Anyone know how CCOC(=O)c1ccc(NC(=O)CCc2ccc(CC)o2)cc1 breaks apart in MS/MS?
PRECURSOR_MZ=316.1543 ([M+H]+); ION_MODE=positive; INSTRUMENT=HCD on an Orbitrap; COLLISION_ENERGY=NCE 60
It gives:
[109.0644,1000];[43.0177,150];[120.0440,112];[138.0547,108];[94.0647,104];[81.0695,47];[79.0538,38];[95.0487,30];[57.0332,28];[95.0852,22];[67.0539,22]
